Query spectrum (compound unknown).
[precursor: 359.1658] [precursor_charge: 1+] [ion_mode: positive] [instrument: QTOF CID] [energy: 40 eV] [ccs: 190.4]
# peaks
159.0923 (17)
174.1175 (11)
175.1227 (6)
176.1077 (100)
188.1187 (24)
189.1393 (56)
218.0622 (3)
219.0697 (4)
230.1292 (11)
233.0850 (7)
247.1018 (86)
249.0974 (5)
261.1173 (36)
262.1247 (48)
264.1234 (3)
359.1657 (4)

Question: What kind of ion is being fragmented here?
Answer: [M+H]+
Question: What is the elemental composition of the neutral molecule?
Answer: C17H22N6OS
Question: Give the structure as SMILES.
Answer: CCN(CC)c1ccc(-c2nnc(SCc3nc(C)no3)n2C)cc1
